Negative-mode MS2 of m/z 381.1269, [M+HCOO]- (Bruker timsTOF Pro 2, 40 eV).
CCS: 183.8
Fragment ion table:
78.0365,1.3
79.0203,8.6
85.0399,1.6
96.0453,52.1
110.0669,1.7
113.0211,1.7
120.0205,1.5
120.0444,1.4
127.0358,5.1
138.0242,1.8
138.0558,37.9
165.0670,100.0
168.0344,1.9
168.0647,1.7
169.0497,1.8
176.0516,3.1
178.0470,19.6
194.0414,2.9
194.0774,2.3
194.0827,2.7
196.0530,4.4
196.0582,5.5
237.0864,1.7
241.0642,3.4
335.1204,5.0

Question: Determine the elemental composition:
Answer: C17H18F2N2O3
Question: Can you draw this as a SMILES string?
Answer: O=C(CN1CC(O)CC1c1ccc(F)c(F)c1)NCc1ccco1
